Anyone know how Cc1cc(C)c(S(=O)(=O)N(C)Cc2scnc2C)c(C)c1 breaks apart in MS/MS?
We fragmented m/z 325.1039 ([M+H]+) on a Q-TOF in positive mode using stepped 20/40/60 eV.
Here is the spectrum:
m/z 70.995 [2%], 91.055 [3%], 99.014 [3%], 100.022 [10%], 112.022 [13%], 113.030 [100%], 119.086 [12%], 127.033 [14%], 141.048 [15%], 142.056 [11%], 325.105 [98%].
Collision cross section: 174.7
